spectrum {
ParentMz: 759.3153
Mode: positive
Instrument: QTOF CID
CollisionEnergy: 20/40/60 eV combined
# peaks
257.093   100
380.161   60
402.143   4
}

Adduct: [2M+H]+
Formula: C21H21N3O4
Fragments: 380.161 C21H22N3O4+, 257.093 C14H13N2O3+
Smiles: COc1cccc(NC(=O)c2cccc(NC(=O)Cc3c(C)noc3C)c2)c1
